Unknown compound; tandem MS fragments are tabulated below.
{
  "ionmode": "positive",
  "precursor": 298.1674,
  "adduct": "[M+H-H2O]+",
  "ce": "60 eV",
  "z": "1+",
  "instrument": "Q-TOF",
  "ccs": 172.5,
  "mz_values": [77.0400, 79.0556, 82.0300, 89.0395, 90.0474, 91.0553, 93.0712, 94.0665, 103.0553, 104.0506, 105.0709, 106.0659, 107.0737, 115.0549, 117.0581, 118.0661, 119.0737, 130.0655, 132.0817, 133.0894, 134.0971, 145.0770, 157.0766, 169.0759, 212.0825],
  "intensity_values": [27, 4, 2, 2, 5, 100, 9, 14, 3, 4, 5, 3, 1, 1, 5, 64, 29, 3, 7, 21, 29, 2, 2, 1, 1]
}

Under [M+H-H2O]+, neutral M equals 298.1674 + 17.0033 = 315.1707 Da.
Candidate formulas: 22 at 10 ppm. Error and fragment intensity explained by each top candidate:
C13H22FN5O3 +0.1 ppm, 99%
C14H26N3O3P -1.6 ppm, 99%
C16H21N5O2 +3.7 ppm, 100%
C13H25N5O2S -7.0 ppm, 99%
C15H25NO6 +7.9 ppm, 97%
C16H21N5O2 (+3.7 ppm, RDBE 9) gives the best fit to the product ions.
Interpretation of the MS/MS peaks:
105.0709 C8H9+, loss of C8H11N5O
94.0665 C6H8N+, loss of C10H12N4O
93.0712 C7H9+, loss of C9H11N5O
91.0553 C7H7+, loss of C9H13N5O; benzyl/tropylium
77.0400 C6H5+, loss of C10H15N5O; phenyl
Fragment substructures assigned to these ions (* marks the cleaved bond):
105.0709 *c1ccc(CC)cc1
93.0712 *Cc1ccc(*)cc1
91.0553 *Cc1ccc(*)cc1
77.0400 *c1ccc(*)cc1
Record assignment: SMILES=CCc1ccc(-c2nnn(CC(=O)NCC3CCCO3)n2)cc1; formula=C16H21N5O2
